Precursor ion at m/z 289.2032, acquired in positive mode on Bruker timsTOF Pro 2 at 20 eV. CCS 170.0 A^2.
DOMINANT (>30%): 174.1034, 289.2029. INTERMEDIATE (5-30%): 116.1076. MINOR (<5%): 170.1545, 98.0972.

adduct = [M+H]+
candidate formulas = C14H29N2O2P (-2.6 ppm), C16H24N4O (+3.2 ppm), C15H29ClN2O (-3.2 ppm), C11H24F4N4 (+7.7 ppm), C15H28O5 (+7.8 ppm); 9 CHNOPSFCl formulas within 10 ppm
formula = C16H24N4O
precursor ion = C16H25N4O+
groups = tertiary amine, nitrile, pyridine, morpholine
smiles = CC1CN(C(C)(C)CNc2ncccc2C#N)CC(C)O1
name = 2-{[2-(2,6-dimethylmorpholin-4-yl)-2-methylpropyl]amino}pyridine-3-carbonitrile
